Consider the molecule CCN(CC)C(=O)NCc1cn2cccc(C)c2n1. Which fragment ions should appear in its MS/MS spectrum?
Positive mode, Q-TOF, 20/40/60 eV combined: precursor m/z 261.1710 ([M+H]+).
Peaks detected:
72.0448  4 "C3H6NO+", 92.0499  12, 100.0760  4 "C5H10NO+", 119.0609  29 "C7H7N2+", 145.0765  100 "C9H9N2+", 188.0822  98 "C10H10N3O+", 261.1707  3 "C14H21N4O+"
